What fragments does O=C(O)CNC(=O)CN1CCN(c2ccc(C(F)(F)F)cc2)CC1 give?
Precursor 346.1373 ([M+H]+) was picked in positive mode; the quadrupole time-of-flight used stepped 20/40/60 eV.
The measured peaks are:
over 30%	172.037 200.069 243.111 346.138
5 to 30%	70.065 145.026 228.087
up to 5%	188.068
Ion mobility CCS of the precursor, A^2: 185.7
